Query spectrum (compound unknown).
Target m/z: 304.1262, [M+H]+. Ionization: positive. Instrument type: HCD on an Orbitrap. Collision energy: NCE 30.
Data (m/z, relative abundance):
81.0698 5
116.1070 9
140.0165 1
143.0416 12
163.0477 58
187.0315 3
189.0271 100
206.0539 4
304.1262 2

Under [M+H]+, neutral M equals 304.1262 - 1.0073 = 303.1189 Da.
Elemental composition C13H16F3N3O2 (-1.8 ppm, RDBE 6), picked from 15 formulas within 5 ppm.
Fragment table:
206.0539 C7H7F3N3O+, loss of C6H10O
189.0271 C7H4F3N2O+, loss of C6H13NO
163.0477 C6H6F3N2+, loss of C7H11NO2
143.0416 C6H5F2N2+, loss of C7H12FNO2
116.1070 C6H14NO+, loss of C7H3F3N2O
81.0698 C6H9+, loss of C7H8F3N3O2
With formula C13H16F3N3O2, the structure that explains the spectrum is O=C(Nc1ccc(C(F)(F)F)nc1)NC1(CO)CCCC1.
